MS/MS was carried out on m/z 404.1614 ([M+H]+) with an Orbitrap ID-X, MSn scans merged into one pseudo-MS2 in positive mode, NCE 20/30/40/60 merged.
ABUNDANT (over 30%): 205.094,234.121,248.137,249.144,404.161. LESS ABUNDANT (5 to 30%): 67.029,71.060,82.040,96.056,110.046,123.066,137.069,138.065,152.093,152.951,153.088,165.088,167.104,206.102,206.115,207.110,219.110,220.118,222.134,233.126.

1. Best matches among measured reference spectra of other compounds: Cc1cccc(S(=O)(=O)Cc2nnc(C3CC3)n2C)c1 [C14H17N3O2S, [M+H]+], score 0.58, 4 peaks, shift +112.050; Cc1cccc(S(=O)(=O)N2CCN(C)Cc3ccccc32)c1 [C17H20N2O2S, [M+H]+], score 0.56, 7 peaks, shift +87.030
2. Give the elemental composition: C16H21N9O2S
3. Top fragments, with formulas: 248.137 C9H14N9+, 234.121 C8H12N9+, 205.094 C7H9N8+
4. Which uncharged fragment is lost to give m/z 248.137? C7H8O2S
5. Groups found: sulfonamide, benzene ring
6. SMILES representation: Cc1ccc(S(=O)(=O)N(c2nc(N(C)C)nc(N(C)C)n2)n2cnnc2)cc1
